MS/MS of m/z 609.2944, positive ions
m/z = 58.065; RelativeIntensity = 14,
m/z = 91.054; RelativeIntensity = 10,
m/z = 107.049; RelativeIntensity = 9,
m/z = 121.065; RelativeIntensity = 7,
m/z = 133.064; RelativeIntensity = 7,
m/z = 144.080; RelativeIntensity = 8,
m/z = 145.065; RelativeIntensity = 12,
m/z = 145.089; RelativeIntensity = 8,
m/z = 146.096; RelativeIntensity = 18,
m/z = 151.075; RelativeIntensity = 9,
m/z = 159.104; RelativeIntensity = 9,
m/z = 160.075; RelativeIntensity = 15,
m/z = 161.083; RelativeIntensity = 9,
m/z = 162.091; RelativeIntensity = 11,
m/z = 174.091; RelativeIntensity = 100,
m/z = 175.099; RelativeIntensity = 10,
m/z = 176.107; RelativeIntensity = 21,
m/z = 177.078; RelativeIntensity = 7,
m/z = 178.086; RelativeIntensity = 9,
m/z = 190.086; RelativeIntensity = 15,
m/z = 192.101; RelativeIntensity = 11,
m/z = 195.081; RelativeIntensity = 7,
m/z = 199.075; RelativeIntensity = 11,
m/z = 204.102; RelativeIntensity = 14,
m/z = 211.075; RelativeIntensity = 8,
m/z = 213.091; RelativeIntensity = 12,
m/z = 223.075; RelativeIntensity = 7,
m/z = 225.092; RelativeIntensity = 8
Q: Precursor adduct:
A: [M+H]+
Q: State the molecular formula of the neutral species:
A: C37H40N2O6
Q: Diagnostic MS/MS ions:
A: 121.065 = methoxybenzyl; 107.049 = hydroxybenzyl; 91.054 = benzyl/tropylium
Q: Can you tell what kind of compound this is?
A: Lignans, neolignans and related compounds
Q: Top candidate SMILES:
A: COc1cc2c3cc1Oc1c(OC)c(OC)cc4c1C(Cc1ccc(O)c(c1)Oc1ccc(cc1)CC3N(C)CC2)N(C)CC4
Q: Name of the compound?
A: Berbamine
Q: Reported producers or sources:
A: Stephania cephalantha, Berberis vulgaris, Berberis integerrima, Berberis aquifolium, among others
Q: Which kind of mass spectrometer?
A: Orbitrap ID-X
Q: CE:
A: 60% (normalized)
